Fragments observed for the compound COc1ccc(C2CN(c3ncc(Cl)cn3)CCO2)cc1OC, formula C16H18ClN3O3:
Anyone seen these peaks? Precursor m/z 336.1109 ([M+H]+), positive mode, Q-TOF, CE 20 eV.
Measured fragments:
>30%: m/z 156.032 [C6H7ClN3+] / 336.112 [C16H19ClN3O3+]
5-30%: m/z 165.091 [C10H13O2+] / 184.027 [C7H7ClN3O+] / 198.043 [C8H9ClN3O+]
<5%: m/z 291.077 / 318.101 [C16H17ClN3O2+]
CCS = 173.7
